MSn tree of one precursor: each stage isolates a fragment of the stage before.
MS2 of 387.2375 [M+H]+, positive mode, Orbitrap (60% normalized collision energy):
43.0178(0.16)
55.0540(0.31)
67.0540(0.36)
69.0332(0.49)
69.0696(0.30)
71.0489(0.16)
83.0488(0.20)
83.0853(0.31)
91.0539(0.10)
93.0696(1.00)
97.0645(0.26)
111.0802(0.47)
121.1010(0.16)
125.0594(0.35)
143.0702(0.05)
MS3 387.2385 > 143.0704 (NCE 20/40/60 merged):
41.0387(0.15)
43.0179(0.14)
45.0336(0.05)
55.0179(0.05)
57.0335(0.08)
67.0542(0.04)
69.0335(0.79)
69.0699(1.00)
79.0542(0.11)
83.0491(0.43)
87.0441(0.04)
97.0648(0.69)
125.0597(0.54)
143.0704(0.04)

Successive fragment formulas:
C20H35O7+ -(C13H24O4)-> C7H11O3+
{"formula": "C20H34O7", "name": "2-[5-[2-[2-[5-(2-hydroxypropyl)oxolan-2-yl]propanoyloxy]propyl]oxolan-2-yl]propanoic acid", "smiles": "CC(O)CC1CCC(C(C)C(=O)OC(C)CC2CCC(C(C)C(=O)O)O2)O1"}
